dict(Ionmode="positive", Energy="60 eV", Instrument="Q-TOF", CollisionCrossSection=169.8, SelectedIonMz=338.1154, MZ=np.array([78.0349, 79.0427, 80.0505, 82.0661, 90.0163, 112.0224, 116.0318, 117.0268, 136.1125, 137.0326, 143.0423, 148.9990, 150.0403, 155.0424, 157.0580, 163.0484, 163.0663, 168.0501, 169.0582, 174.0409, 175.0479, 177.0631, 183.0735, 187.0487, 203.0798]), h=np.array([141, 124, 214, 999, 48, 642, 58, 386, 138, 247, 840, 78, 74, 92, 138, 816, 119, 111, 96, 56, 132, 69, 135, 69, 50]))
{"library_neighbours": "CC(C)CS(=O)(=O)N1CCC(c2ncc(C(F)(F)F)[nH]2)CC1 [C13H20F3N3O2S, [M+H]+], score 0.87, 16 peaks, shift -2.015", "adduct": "[M+H]+", "formula": "C13H18F3N3O2S", "fragments": "175.0479 C7H6F3N2+; 163.0663 C9H8FN2+; 163.0484 C6H6F3N2+; 137.0326 C4H4F3N2+; 82.0661 C5H8N+", "smiles": "CC1(S(=O)(=O)N2CCC(c3ncc(C(F)(F)F)[nH]3)CC2)CC1"}
